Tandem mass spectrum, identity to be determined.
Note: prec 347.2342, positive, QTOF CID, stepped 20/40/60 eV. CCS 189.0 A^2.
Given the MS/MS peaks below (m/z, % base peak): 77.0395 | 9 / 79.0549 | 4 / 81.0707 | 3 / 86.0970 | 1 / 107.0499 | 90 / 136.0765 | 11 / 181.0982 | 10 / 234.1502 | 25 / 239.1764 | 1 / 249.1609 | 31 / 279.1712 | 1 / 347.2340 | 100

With [M+H]+ as the ion type, we get M = 347.2342 - 1.0073 = 346.2269.
Entry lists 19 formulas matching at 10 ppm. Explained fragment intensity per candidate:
C13H30N8OS +1.7 ppm, 100%
C20H30N2O3 +3.7 ppm, 100%
C14H31N6O2P +6.7 ppm, 70%
C15H28F2N6O -6.8 ppm, 64%
C13H27FN8O2 +8.2 ppm, 100%
Equal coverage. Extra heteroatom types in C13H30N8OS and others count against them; C20H30N2O3 stands (+3.7 ppm, RDBE 7).
Diagnostic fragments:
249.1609 C14H21N2O2+, loss of C6H10O
234.1502 C14H20NO2+, loss of C6H11NO
181.0982 C9H13N2O2+, loss of C11H18O
136.0765 C8H10NO+, loss of C12H21NO2
107.0499 C7H7O+, loss of C13H24N2O2
The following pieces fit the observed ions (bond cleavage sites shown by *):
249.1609 *N(CC(=O)NC(C)C1CC1)Cc1cccc(O)c1
234.1502 *CN(Cc1cccc(O)c1)C1CCC(O)CC1
136.0765 *CN(*)Cc1cccc(O)c1
107.0499 *Cc1cccc(O)c1
All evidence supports C20H30N2O3 with the connectivity CC(NC(=O)CN(Cc1cccc(O)c1)C1CCC(O)CC1)C1CC1.
